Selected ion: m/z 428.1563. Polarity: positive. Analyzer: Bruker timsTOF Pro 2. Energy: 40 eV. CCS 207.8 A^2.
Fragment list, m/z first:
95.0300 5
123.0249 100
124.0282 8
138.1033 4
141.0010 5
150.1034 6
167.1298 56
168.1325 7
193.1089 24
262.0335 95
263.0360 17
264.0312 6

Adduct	[M+H]+
Neutral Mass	427.1478
Formula	C21H22FN5O2S
Rdbe	13
Smiles	Cc1nc(C2CCCN(C(=O)c3sc(NC(=O)c4cccc(F)c4)cc3C)C2)n[nH]1
